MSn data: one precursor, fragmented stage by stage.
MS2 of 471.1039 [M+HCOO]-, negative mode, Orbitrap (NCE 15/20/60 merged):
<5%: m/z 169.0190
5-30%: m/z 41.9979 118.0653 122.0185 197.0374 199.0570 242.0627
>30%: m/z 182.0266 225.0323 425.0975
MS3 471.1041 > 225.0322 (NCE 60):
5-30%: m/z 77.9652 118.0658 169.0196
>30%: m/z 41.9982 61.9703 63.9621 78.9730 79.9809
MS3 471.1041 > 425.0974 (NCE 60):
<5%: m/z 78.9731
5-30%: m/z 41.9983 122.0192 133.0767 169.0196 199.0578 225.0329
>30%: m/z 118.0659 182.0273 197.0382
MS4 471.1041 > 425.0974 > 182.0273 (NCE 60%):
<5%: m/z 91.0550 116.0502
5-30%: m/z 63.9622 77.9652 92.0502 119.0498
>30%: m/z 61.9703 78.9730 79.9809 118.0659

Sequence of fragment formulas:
C23H23N2O5S2- -(CH2O2)-> C22H21N2O3S2- -(C14H13NOS)-> C8H8NO2S-
FORMULA: C22H22N2O3S2
CLASS: Benzene and substituted derivatives / Benzenesulfonamides
SMILES: c1cccc(C(Sc2ccccc2)C(=O)NCCc2ccc(S(N)(=O)=O)cc2)c1
